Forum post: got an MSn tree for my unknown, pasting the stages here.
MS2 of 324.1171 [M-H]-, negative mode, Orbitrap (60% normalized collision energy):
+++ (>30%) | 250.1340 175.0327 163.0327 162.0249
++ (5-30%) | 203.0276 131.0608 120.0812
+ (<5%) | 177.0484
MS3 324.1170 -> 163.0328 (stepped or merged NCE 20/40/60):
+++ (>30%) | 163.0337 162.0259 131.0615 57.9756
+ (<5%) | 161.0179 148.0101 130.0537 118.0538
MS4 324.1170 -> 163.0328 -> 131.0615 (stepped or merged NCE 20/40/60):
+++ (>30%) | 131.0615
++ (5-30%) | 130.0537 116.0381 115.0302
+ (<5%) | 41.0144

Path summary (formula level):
C18H18N3OS- -(C10H11NO)-> C8H7N2S- -(S)-> C8H7N2-
Question: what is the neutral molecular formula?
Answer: C18H19N3OS
Question: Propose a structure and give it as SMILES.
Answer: Cc1ccc2nc(SCC(=O)Nc3ccc(C)c(C)c3)[nH]c2c1
Question: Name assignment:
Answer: N-(3,4-dimethylphenyl)-2-[(5-methyl-1H-benzimidazol-2-yl)sulfanyl]acetamide
